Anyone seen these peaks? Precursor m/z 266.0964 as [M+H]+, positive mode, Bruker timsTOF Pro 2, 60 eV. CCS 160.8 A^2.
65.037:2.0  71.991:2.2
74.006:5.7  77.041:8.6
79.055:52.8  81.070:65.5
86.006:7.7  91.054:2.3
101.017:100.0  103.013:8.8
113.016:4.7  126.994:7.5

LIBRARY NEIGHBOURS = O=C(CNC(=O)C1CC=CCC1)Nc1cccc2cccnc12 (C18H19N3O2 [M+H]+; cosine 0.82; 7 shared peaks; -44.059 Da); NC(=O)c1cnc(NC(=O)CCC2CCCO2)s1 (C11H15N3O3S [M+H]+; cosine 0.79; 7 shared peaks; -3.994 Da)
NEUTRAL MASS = 265.0885
FORMULA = C12H15N3O2S
PRECURSOR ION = C12H16N3O2S+
SMILES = O=C(CNC(=O)C1CCC2CC21)Nc1nccs1
